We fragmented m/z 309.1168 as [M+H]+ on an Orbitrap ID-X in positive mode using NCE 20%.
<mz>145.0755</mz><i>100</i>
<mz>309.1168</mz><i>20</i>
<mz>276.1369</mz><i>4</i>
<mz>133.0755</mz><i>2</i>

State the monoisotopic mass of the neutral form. 308.1096. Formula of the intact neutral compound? C17H16N4S. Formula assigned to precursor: C17H17N4S+. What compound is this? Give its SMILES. Cn1c(CSc2nc3ccccc3n2C)nc2ccccc21.
